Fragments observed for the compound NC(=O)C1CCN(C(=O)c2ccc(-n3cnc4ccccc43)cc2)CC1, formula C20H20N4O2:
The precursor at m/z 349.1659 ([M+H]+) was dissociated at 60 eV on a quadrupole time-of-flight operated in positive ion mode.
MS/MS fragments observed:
strong (>30%): 193.077 194.084
medium (5-30%): 92.050 166.066 192.069 208.100 221.072 250.099
weak (<5%): 223.088 304.146 349.167
Ion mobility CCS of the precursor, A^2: 196.5
